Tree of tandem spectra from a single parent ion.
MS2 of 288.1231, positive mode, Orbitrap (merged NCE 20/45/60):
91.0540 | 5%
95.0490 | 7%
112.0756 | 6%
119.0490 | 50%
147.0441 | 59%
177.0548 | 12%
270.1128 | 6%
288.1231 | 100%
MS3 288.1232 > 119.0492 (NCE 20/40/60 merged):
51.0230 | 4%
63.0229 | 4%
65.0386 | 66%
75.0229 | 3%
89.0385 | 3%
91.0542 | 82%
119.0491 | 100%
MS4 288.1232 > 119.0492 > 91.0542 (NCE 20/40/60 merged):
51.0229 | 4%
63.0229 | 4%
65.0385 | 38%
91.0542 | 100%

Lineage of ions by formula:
C16H18NO4+ -(C8H11NO3)-> C8H7O+ -(CO)-> C7H7+
Which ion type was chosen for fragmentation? [M+H]+. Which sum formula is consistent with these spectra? C16H17NO4. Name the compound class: Amaryllidaceae alkaloids / Lycorine-type amaryllidaceae alkaloids. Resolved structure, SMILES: OC1C=C2CCN3Cc4cc5c(cc4C(C1O)C23)OCO5. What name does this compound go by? lycorine. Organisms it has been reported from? Crinum asiaticum, Sternbergia lutea and 66 more.
